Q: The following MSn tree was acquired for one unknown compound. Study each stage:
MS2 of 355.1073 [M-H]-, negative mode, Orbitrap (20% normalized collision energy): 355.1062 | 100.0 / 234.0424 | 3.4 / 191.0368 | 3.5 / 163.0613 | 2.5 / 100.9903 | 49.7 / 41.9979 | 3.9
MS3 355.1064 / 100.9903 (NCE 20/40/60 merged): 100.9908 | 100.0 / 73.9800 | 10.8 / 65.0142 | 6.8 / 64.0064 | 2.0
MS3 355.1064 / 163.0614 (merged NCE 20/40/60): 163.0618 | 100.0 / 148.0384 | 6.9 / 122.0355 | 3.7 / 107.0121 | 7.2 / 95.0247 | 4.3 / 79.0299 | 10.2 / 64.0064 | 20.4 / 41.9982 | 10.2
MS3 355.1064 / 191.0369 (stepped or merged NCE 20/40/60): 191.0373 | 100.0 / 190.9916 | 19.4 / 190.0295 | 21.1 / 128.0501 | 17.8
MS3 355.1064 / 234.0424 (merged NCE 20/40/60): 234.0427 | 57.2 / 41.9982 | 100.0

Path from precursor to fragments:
C17H16ClN6O-, minus C14H14N4O gives C3H2ClN2-
C17H16ClN6O-, minus C10H9ClN2 gives C7H7N4O-
Provide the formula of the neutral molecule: C17H17ClN6O. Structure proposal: Cc1nn(C)cc1C=NNC(=O)c1ccc(Cn2cc(Cl)cn2)cc1.
